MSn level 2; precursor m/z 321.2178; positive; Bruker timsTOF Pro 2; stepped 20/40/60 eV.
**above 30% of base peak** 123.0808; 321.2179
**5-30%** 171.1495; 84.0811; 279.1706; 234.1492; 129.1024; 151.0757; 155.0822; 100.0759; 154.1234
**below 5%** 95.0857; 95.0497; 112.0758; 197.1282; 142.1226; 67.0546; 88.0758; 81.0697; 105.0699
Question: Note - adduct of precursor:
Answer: [M+H]+
Question: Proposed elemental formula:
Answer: C18H28N2O3
Question: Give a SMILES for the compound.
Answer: Cc1cc(C(C)C(=O)N2CC(C)C(N3CCOCC3)C2)c(C)o1
